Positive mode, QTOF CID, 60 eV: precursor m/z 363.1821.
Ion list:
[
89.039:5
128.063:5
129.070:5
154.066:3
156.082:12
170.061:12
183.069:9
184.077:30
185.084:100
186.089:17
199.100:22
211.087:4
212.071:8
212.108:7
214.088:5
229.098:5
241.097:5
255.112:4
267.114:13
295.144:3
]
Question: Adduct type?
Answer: [M+H]+
Question: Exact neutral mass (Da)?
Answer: 362.1743
Question: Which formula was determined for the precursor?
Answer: C21H23N4O2+
Question: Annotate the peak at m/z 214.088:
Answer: C13H12NO2+
Question: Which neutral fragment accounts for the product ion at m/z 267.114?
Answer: C5H8N2
Question: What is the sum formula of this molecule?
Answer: C21H22N4O2
Question: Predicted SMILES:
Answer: Cc1ccc(C(=O)N2CCCCC2c2cn[nH]c2)cc1Oc1ccncc1
